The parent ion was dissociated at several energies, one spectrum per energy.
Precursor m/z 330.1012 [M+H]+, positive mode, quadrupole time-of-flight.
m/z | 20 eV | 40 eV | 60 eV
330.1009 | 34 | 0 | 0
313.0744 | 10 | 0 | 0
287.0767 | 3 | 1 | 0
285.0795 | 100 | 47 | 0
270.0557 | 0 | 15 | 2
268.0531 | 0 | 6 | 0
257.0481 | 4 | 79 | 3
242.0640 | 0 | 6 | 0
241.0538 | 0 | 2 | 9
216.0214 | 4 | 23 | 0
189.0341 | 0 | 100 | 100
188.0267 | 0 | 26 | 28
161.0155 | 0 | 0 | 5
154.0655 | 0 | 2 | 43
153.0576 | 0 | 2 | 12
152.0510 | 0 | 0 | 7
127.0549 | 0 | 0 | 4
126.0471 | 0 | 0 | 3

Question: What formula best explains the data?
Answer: C17H16ClN3O2
Question: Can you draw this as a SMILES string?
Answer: NC(=O)C1(NC(=O)c2cncc(-c3ccc(Cl)cc3)c2)CCC1
